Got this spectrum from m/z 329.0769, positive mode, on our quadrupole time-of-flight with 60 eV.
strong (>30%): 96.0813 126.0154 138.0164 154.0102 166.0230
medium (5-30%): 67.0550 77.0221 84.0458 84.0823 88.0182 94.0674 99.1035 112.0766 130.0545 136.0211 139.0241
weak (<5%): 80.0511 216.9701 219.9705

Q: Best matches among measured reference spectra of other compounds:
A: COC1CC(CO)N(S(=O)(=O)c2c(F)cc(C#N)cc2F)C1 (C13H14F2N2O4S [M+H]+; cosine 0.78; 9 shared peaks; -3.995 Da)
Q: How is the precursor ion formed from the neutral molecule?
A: [M+H]+
Q: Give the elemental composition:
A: C14H14F2N2O3S
Q: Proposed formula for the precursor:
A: C14H15F2N2O3S+
Q: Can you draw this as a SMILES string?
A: N#Cc1cc(F)c(S(=O)(=O)N2CCOC(C3CC3)C2)c(F)c1
